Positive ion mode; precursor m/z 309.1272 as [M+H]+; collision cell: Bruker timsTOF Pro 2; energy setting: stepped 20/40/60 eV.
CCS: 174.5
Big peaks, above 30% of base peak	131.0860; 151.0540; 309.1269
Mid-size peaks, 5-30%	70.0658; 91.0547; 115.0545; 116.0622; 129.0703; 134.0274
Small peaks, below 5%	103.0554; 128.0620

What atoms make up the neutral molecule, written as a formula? C15H20N2O3S. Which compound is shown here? 1-[2-(2,3-dihydro-1H-inden-5-yl)acetyl]pyrrolidine-3-sulfonamide. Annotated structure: C1C(S(N)(=O)=O)CCN1C(=O)Cc1ccc2c(c1)CCC2.
